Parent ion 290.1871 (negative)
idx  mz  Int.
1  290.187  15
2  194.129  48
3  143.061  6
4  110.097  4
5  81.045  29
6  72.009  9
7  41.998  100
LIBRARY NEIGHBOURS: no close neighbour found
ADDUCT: [M-H]-
FORMULA: C16H25N3O2
FRAGMENTS: 194.129 C10H16N3O-; 81.045 C4H5N2-; 41.998 CNO-
GROUPS: amide; alcohol; pyrazole
SMILES: CCC(CC)n1nc(C)cc1C(=O)NC1C=CC(CO)C1
INSTRUMENT: Orbitrap ID-X
COLLISION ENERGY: NCE 30%
